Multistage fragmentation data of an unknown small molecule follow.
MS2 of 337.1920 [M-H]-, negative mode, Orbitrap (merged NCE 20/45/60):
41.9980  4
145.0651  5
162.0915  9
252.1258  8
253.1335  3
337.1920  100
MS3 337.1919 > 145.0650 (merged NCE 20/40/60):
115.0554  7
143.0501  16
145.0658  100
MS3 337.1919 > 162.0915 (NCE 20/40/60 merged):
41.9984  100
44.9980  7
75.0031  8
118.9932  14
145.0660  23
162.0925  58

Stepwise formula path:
C21H25N2O2- -(C11H16N2O)-> C10H9O-
C21H25N2O2- -(C11H13NO)-> C10H12NO-
{"formula": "C21H26N2O2", "smiles": "Cc1ccccc1CCC(=O)NC(c1cccnc1)C1CCOCC1"}
